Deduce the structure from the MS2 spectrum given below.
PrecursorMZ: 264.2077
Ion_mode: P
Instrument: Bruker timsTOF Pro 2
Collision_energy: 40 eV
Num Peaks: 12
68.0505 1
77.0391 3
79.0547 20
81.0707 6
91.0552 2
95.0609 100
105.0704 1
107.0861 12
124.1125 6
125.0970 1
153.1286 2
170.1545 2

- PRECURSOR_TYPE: [M+H]+
- Monoisotopic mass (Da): 263.1998
- Formula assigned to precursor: C15H26N3O+
- Propose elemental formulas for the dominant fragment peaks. 124.1125 C8H14N+, 107.0861 C8H11+, 95.0609 C5H7N2+, 81.0707 C6H9+, 79.0547 C6H7+
- Composition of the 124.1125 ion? C8H14N+
- From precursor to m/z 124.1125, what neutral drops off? C7H12N2O
- Which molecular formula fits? C15H25N3O
- What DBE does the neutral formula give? 5
- Structural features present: secondary amine, pyrazole
- What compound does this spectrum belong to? 3-ethoxy-N-[(3-methyl-1H-pyrazol-4-yl)methyl]spiro[3.4]octan-1-amine
- Best-matching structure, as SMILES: CCOC1CC(NCc2c[nH]nc2C)C12CCCC2
